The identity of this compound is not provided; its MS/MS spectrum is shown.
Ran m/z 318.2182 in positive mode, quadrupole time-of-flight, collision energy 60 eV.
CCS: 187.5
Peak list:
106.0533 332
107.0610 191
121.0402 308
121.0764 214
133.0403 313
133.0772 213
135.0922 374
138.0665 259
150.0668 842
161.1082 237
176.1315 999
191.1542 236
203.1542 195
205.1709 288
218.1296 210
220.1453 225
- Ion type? [M+H]+
- Formula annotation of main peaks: 176.1315 C11H16N2+; 150.0668 C7H8N3O+; 135.0922 C8H11N2+; 133.0403 C7H5N2O+; 106.0533 C6H6N2+
- How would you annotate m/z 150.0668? C7H8N3O+
- Best-fit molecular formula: C18H27N3O2
- Calc. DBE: 7
- What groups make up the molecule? amide, aniline nitrogen, pyridine, piperidine
- Best-matching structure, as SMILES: CC1CCCN(c2cc(C(=O)NC3CCOC3(C)C)ccn2)C1
